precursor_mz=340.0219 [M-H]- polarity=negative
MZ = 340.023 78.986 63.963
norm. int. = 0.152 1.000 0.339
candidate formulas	C15H13ClFNO3S (+0.9 ppm), C10H13F2N3O4S2 (-7.0 ppm), C11H9ClFN7OS (+8.8 ppm); 116 CHNOPSFCl formulas within 10 ppm
formula	C15H13ClFNO3S
smiles	CS(=O)(=O)Cc1ccc(NC(=O)c2ccccc2Cl)cc1F
instrument	Bruker timsTOF Pro 2
collision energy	20/40/60 eV combined
ccs	178.2
